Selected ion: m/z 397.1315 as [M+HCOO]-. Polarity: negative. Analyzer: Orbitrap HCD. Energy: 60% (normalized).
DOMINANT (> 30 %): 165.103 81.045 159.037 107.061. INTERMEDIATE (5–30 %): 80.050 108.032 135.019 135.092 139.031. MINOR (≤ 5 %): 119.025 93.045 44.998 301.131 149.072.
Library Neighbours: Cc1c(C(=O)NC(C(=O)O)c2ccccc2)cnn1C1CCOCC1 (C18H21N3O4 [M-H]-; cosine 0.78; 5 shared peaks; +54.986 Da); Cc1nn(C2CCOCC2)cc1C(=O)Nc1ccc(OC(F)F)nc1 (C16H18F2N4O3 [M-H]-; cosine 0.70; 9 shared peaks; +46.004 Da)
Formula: C16H18F2N4O3
Fragments: 165.103 C9H13N2O-, 108.032 C5H4N2O-, 107.061 C6H7N2-, 81.045 C4H5N2-, 80.050 C5H6N-
Name: N-[6-(difluoromethoxy)pyridin-3-yl]-5-methyl-1-(oxan-4-yl)-1H-pyrazole-4-carboxamide
Smiles: C(F)(F)Oc1ccc(NC(=O)c2cnn(C3CCOCC3)c2C)cn1
